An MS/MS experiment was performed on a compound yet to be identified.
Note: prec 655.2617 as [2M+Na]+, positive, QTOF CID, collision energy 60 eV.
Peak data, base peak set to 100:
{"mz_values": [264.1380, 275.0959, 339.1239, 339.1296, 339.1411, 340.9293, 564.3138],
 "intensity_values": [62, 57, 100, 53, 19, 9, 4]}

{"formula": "C16H20N4OS", "smiles": "CC(C)c1csc2nc(Cc3ccn(C(C)C)n3)[nH]c(=O)c12"}
